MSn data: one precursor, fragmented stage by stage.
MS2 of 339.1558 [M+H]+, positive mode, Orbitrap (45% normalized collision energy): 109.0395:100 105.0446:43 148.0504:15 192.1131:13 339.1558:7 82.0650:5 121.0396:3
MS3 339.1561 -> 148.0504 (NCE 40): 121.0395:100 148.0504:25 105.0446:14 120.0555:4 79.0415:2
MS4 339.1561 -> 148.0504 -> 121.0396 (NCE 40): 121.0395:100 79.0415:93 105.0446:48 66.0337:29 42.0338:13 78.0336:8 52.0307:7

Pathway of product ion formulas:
C17H19N6O2+ -(C10H13N3O)-> C7H6N3O+ -(CHN)-> C6H5N2O+
Molecular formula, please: C17H18N6O2
Suggested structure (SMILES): Cn1nccc1C(=O)N1CCCCC1c1nc(-c2ccncc2)no1
Name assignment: 4-{5-[1-(1-METHYL-1H-PYRAZOLE-5-CARBONYL)PIPERIDIN-2-YL]-1,2,4-OXADIAZOL-3-YL}PYRIDINE
